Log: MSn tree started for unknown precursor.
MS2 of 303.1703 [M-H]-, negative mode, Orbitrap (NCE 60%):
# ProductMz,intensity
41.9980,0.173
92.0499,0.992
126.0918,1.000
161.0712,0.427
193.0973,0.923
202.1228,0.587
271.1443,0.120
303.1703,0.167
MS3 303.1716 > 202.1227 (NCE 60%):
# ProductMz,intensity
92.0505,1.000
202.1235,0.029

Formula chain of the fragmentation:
C17H23N2O3- -(C4H7NO2)-> C13H16NO-
Q: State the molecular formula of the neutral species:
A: C17H24N2O3
Q: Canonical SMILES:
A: COCCNC(=O)c1cccc(NC(=O)C2CCCCC2)c1
